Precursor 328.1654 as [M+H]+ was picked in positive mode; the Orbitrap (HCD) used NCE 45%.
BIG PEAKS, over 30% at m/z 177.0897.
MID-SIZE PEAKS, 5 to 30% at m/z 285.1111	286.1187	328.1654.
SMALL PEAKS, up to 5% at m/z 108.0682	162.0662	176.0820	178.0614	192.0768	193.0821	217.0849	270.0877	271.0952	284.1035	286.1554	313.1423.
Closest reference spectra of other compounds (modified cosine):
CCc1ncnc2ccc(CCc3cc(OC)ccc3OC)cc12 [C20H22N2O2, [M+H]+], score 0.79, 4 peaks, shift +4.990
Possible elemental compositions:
C18H21N3O3 (-0.5 ppm), C9H23FN7O3P (-0.9 ppm), C14H25F3NO2P (+1.9 ppm), C13H21F4N3O2 (+3.5 ppm), C15H22FN3O4 (-4.0 ppm); 18 CHNOPSFCl formulas within 5 ppm
Write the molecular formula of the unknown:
C18H21N3O3
Main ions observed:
286.1187 C15H16N3O3+, 285.1111 C15H15N3O3+, 177.0897 C9H11N3O+, 162.0662 C8H8N3O+
Detected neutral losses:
C3H6 (propene) to 286.1187
Can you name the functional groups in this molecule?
aniline nitrogen; benzene ring; imidazole
Top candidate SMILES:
CCCOc1cccc(Oc2cc3c(cc2N)n(C)c(=O)n3C)c1
